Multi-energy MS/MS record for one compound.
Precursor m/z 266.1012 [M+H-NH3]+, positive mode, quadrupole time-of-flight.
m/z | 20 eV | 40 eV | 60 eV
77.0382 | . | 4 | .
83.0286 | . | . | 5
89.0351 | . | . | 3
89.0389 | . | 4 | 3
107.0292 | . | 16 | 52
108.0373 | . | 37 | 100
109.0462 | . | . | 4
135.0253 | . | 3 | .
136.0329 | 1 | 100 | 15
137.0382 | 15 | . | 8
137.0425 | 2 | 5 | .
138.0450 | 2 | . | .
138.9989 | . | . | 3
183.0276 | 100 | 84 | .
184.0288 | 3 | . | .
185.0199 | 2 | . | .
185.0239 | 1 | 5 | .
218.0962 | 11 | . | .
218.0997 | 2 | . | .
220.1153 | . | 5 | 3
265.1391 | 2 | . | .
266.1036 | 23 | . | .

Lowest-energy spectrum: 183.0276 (C9H8FOS+) on top. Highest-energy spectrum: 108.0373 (C7H5F+) on top.
1. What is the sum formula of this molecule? C14H19FN2OS
2. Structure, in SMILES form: CSCc1cc(C(=O)N2CCCC(N)C2)ccc1F
3. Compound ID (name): 1-{4-fluoro-3-[(methylsulfanyl)methyl]benzoyl}piperidin-3-amine
